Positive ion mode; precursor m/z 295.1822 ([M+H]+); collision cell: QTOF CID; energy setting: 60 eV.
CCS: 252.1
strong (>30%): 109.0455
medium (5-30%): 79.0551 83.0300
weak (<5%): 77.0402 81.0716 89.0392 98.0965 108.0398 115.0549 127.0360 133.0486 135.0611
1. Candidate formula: C16H23FN2O2
2. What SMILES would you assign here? O=C(NCCCc1cccc(F)c1)NCCC1(O)CCC1
